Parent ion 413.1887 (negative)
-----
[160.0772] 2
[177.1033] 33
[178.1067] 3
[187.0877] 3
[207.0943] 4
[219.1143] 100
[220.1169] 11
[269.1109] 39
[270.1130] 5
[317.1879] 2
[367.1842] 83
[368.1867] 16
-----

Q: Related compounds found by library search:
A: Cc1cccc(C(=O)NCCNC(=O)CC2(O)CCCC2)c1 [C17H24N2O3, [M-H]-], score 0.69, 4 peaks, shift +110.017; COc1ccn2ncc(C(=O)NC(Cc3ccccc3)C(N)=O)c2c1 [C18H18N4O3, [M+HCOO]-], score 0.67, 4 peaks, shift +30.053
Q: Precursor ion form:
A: [M+HCOO]-
Q: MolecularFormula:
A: C19H26F2N2O3
Q: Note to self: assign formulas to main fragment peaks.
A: 367.1842 C19H25F2N2O3-, 269.1109 C13H15F2N2O2-, 219.1143 C12H15N2O2-, 207.0943 C11H12FN2O-, 177.1033 C10H13N2O-
Q: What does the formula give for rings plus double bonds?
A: 7
Q: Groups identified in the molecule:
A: amide, alcohol, aniline nitrogen, benzene ring, pyrrolidine
Q: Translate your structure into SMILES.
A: O=C(CC1(O)CCCCC1)NC1CCN(c2ccccc2OC(F)F)C1
Q: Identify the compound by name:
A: N-{1-[2-(difluoromethoxy)phenyl]pyrrolidin-3-yl}-2-(1-hydroxycyclohexyl)acetamide
Q: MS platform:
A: Bruker timsTOF Pro 2
Q: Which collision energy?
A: 20/40/60 eV combined
Q: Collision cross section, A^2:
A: 193.9
